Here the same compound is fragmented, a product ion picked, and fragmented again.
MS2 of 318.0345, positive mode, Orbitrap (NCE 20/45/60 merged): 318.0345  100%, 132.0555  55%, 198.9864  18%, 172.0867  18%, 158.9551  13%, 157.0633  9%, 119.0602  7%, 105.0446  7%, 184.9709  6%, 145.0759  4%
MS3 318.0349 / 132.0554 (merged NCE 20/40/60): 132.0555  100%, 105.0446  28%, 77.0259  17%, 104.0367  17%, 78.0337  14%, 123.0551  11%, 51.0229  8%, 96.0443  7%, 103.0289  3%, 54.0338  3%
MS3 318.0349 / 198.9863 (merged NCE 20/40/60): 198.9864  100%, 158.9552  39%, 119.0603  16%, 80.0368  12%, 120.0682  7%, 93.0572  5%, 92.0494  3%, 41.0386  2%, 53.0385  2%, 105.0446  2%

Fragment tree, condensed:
C13H13BrN5+, minus C6H7BrN2 gives C7H6N3+
C13H13BrN5+, minus C6H5N3 gives C7H8BrN2+
- By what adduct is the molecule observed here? [M+H]+
- Best-fit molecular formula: C13H12BrN5
- Structure, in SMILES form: C(C1CN(c2ccnc(C#N)c2)C1)n1cc(Br)cn1
